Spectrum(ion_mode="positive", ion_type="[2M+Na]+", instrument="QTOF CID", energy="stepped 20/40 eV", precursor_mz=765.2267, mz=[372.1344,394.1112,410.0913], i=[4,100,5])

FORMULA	C18H15F2N5O2
